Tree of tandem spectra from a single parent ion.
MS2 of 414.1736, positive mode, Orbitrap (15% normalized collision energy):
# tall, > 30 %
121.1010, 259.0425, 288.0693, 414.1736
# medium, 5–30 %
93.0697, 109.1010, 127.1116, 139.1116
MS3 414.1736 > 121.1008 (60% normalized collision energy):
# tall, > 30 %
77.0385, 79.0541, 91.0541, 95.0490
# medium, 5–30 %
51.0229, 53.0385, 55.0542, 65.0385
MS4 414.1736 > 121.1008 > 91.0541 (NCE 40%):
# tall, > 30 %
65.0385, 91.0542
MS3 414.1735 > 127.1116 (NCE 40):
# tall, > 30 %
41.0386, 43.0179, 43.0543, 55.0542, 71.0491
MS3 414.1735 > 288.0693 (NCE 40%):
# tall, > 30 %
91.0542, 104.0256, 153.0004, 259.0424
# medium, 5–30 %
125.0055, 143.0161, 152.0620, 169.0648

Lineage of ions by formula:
C23H28NO4S+ -(C14H15NO4S)-> C9H13+ -(C2H6)-> C7H7+
C23H28NO4S+ -(C15H13NO3S)-> C8H15O+
C23H28NO4S+ -(C8H14O)-> C15H14NO3S+
What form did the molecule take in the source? [M+H]+
Formula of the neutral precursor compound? C23H27NO4S
What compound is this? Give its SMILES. c1cccc(CS(=O)(=O)c2cccc(C(=O)NCC3(C)CCOC3C3CC3)c2)c1
